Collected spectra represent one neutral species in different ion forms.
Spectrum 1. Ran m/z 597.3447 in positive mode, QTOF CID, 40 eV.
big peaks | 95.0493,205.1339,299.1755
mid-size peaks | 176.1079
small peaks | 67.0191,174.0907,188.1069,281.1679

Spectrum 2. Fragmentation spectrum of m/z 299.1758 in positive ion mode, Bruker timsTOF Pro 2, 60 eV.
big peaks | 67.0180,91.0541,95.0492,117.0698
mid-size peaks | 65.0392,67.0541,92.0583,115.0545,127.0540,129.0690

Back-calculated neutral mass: 298.1687 from 597.3447 as [2M+H]+; 298.1685 from 299.1758 as [M+H]+.
- From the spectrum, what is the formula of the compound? C18H22N2O2
- Determine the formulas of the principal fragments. from the [M+H]+ precursor, 117.0698 C9H9+, 95.0492 C6H7O+, 91.0541 C7H7+, 67.0180 C4H3O+, 65.0392 C5H5+
- What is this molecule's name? 2-cyclobutylidene-N-{[(2R,3S)-1-methyl-5-oxo-2-phenylpyrrolidin-3-yl]methyl}acetamide
- Candidate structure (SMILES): CN1C(=O)CC(CNC(=O)C=C2CCC2)C1c1ccccc1
